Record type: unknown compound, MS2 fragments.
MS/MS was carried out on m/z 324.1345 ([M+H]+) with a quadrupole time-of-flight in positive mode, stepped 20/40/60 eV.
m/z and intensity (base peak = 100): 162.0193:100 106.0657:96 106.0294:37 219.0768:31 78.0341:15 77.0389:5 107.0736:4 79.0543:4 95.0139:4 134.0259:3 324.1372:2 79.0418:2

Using [M+H]+, the arithmetic 324.1345 - 1.0073 gives 323.1272 Da for M.
Candidates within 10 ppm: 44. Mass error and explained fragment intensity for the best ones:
C18H17N3O3 +0.7 ppm, 86%
C13H20F3N3OS -2.1 ppm, 88%
C15H18FN3O4 -2.8 ppm, 89%
C16H22NO4P -4.4 ppm, 87%
Fragment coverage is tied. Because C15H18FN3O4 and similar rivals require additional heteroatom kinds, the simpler C18H17N3O3 is chosen (+0.7 ppm; RDBE 12).
Subformula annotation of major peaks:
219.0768 C11H11N2O3+, loss of C7H7N
162.0193 C8H4NO3+, loss of C10H14N2
106.0657 C7H8N+, loss of C11H10N2O3
106.0294 C6H4NO+, loss of C12H14N2O2
78.0341 C5H4N+, loss of C13H14N2O3
Record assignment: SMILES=CC(c1cccnc1)N(C(=O)c1ncoc1-c1ccco1)C1CC1; formula=C18H17N3O3
